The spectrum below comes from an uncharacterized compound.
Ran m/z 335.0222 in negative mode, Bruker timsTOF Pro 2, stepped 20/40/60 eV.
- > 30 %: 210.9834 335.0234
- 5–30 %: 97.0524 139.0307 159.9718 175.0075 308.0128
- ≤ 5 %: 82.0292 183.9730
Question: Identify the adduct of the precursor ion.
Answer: [M-H]-
Question: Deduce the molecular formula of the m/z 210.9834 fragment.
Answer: C9H5Cl2N2-
Question: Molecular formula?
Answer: C13H10Cl2N6O
Question: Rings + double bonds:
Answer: 11
Question: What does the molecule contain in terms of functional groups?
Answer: amide; benzene ring; pyrazole; aryl chloride
Question: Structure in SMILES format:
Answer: Cn1ncnc1NC(=O)c1cnn(-c2ccc(Cl)cc2Cl)c1
